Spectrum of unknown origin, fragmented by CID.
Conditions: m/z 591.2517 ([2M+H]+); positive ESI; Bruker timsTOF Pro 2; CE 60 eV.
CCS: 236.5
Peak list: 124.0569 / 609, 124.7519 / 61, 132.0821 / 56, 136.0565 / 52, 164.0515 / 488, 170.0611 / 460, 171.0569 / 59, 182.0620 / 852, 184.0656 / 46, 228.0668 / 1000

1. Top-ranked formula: C15H18FNO4
2. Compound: 2-{4-[2-(cyclopentyloxy)acetamido]-2-fluorophenyl}acetic acid
3. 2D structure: O=C(O)Cc1ccc(NC(=O)COC2CCCC2)cc1F
